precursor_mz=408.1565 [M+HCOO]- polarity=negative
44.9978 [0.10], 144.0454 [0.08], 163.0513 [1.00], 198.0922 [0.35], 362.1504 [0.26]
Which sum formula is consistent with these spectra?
C21H21N3O3
In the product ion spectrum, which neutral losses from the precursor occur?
CH2O2 (formic acid from the adduct) to 362.1504
Classification:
Piperazinoazepines
Classification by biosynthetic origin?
Alkaloids; Anthranilic acid alkaloids
Canonical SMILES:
CC1(C)C=CN2C(=O)C3=CCCN3C(=O)C2CC12Nc1ccccc1C2=O
Compound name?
Austamide
MS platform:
Orbitrap ID-X
Which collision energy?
NCE 20
